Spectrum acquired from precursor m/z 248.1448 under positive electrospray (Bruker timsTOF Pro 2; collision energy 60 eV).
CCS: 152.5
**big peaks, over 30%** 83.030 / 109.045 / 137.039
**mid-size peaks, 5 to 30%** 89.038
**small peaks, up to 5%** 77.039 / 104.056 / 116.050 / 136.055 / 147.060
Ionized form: [M+H-NH3]+
Determine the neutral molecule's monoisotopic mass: 264.1638
Give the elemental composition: C15H21FN2O
Write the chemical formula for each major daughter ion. 137.039 C8H6FO+, 109.045 C7H6F+, 89.038 C7H5+
Annotated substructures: amide; primary amine; benzene ring; piperidine; aryl fluoride
What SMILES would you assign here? Cc1ccc(F)c(C(=O)N2CCCC(C)C2CN)c1
